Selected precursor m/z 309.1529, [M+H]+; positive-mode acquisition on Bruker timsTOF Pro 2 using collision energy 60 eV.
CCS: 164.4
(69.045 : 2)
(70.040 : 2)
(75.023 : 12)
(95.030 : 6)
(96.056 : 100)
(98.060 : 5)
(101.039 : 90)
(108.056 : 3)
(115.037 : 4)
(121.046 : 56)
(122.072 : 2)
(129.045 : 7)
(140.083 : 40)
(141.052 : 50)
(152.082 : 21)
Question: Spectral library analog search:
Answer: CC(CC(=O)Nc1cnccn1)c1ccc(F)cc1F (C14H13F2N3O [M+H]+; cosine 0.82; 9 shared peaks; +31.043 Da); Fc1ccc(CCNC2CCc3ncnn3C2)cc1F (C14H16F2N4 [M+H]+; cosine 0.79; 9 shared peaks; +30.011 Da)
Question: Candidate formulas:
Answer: C14H25FO4S (-0.4 ppm), C10H24N6OS2 (+1.0 ppm), C15H18F2N4O (+2.5 ppm), C10H18F6N4 (+6.7 ppm), C14H28O3S2 (-7.7 ppm); 27 CHNOPSFCl formulas within 10 ppm
Question: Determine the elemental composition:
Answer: C15H18F2N4O
Question: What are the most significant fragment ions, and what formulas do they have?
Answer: 152.082 C7H10N3O+; 141.052 C8H7F2+; 140.083 C6H10N3O+
Question: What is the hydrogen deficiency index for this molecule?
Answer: 8
Question: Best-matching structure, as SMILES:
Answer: CC(NCc1nnc2n1CCOCC2)c1ccc(F)cc1F
